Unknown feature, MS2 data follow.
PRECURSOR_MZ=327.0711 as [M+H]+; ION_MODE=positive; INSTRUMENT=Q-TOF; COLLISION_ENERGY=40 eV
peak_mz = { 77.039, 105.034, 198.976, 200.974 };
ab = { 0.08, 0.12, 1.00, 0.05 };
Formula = C14H19BrN2O2
Smiles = COc1ccc(CN2CC(C)C(C(N)=O)C2)cc1Br
